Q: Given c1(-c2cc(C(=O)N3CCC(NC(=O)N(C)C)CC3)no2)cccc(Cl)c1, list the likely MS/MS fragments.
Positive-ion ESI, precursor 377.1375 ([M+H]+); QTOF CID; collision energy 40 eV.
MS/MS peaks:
over 30% | 72.045 [C3H6NO+] 138.995 206.001 [C10H5ClNO2+]
5 to 30% | 67.055 [C5H7+] 82.066 [C5H8N+] 84.081 [C5H10N+] 110.060 [C6H8NO+] 125.016 [C7H6Cl+] 153.065 [C7H9N2O2+] 164.027 [C9H7ClN+] 192.021 235.028 [C11H8ClN2O2+] 289.074 [C15H14ClN2O2+]
